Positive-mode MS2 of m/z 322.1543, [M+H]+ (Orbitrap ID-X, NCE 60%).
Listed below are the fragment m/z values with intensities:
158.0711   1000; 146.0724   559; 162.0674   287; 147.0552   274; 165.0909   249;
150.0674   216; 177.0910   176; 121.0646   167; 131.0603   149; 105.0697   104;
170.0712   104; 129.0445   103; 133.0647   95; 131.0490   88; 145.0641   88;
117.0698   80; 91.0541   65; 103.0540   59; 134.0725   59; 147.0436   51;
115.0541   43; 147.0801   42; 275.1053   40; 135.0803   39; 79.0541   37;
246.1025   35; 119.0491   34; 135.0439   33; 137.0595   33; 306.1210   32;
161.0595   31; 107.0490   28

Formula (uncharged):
C19H19N3O2
The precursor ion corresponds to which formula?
C19H20N3O2+
Q: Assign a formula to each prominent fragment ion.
165.0909 C10H13O2+, 162.0674 C10H10O2+, 158.0711 C9H8N3+
Motif-indicating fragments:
121.0646 = methoxybenzyl
What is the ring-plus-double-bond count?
12
Structure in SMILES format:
COc1cc2c(cc1OC)CN(c1cnc3ccccc3n1)CC2
